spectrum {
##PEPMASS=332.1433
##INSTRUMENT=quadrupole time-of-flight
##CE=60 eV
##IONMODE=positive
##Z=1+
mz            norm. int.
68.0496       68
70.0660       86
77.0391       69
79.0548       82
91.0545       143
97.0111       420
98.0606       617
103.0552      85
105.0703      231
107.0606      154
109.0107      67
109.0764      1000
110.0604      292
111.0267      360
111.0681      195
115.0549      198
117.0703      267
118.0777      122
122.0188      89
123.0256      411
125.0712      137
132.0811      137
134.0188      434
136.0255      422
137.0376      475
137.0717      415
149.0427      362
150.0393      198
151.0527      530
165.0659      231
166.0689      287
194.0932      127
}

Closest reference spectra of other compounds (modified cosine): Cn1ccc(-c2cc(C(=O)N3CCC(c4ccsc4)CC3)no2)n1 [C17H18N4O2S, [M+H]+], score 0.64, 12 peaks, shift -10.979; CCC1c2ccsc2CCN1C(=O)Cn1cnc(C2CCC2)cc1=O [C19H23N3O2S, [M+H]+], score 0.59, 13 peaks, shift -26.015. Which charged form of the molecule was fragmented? [M+H]+. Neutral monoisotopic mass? 331.1354. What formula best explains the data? C17H21N3O2S. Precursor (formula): C17H22N3O2S+. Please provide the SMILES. CCC1c2ccsc2CCN1C(=O)Cn1cnc(C)c(C)c1=O.
